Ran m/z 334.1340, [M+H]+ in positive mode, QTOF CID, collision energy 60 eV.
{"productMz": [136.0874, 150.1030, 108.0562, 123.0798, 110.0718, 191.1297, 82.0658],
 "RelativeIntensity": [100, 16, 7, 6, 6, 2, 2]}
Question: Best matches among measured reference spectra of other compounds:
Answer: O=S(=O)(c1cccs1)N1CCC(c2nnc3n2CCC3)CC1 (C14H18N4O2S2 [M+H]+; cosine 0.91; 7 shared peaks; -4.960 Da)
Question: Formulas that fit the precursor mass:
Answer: C11H22ClF2N3O4 (+0.1 ppm), C15H19N5O2S (+2.3 ppm), C13H24N3O3PS (-2.6 ppm); 58 CHNOPSFCl formulas within 10 ppm
Question: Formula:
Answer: C15H19N5O2S
Question: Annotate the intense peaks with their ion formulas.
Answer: 150.1030 C8H12N3+; 136.0874 C7H10N3+; 110.0718 C5H8N3+; 108.0562 C5H6N3+
Question: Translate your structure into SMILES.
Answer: O=S(=O)(c1cccnc1)N1CCC(c2nnc3n2CCC3)CC1
Question: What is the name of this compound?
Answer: 3-[(4-{5H,6H,7H-pyrrolo[2,1-c][1,2,4]triazol-3-yl}piperidin-1-yl)sulfonyl]pyridine
